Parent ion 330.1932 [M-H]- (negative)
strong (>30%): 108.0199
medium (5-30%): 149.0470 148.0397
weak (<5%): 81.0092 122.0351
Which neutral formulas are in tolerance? C14H29ClF3N3 (+0.8 ppm), C17H25N5O2 (-1.1 ppm), C12H26ClN9 (+1.5 ppm), C11H27F2N5O4 (-8.0 ppm); 15 CHNOPSFCl formulas within 10 ppm. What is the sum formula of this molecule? C17H25N5O2. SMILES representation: CC(C)C1CCC(C(=O)NCCc2nnc3c(=O)[nH]ccn23)CC1. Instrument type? Bruker timsTOF Pro 2. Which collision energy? 60 eV. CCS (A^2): 195.0.
